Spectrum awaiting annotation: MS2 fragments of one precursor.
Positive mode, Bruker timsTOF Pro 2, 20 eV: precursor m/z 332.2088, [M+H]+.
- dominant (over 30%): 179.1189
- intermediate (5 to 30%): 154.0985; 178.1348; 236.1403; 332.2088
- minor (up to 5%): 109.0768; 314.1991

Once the [M+H]+ adduct is accounted for, M = 332.2088 - 1.0073 = 331.2015 Da.
Accurate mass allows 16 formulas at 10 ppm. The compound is C17H25N5O2 (+2.1 ppm, 8 rings plus double bonds).
Annotated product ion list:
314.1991 C17H24N5O+, loss of water (H2O)
236.1403 C12H18N3O2+, loss of C5H8N2
179.1189 C10H15N2O+, loss of C7H11N3O
178.1348 C10H16N3+, loss of C7H10N2O2
154.0985 C7H12N3O+, loss of C10H14N2O
109.0768 C6H9N2+, loss of C11H17N3O2
So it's C1(NC(=O)Cn2nc(C)cc2C)CCCOC1c1cnn(CC)c1, which fits C17H25N5O2.
